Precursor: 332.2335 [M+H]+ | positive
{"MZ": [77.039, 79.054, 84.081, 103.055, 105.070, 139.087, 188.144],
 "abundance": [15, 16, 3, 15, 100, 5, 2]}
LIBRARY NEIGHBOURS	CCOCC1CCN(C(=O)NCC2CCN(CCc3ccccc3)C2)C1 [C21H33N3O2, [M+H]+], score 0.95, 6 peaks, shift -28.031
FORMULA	C19H29N3O2
FRAGMENTS	139.087 C7H11N2O+, 105.070 C8H9+, 103.055 C8H7+, 79.054 C6H7+, 77.039 C6H5+
DIAGNOSTIC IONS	77.039 = phenyl
SMILES	O=C(NCC1CCN(CCc2ccccc2)C1)NCC1(O)CCC1
INSTRUMENT	Bruker timsTOF Pro 2
COLLISION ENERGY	60 eV
CCS	183.2
